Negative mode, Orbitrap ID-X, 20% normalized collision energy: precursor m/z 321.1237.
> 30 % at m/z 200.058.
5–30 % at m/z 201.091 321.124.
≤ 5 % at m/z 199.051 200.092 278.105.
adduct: [M-H]-
formula: C19H18N2O3
smiles: Cc1ccc(C)c(OCc2ccc(C(=O)Nc3ccncc3)o2)c1
